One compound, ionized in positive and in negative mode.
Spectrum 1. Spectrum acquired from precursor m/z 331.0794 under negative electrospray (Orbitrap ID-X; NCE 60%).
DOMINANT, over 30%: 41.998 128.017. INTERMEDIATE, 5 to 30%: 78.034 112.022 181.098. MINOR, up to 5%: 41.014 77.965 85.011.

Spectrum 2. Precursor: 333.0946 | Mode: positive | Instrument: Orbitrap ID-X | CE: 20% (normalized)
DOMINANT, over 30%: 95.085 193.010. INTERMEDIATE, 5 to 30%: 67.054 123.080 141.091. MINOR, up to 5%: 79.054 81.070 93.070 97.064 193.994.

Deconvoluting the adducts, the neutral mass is 332.0867 from 331.0794 as [M-H]-; 332.0873 from 333.0946 as [M+H]+.
Question: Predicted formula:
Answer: C13H20N2O4S2
Question: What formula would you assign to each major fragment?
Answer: from the [M+H]+ precursor, 193.010 C5H9N2O2S2+; 141.091 C8H13O2+; 123.080 C8H11O+; 95.085 C7H11+; 67.054 C5H7+
Question: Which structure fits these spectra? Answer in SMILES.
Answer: Cc1nc(S(=O)(=O)NC(=O)CCC2CCOCC2)sc1C
